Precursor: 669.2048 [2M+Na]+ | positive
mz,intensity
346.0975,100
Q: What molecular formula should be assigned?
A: C18H14FN3O2
Q: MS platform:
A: Bruker timsTOF Pro 2
Q: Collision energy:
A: 40 eV
Q: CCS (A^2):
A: 253.5
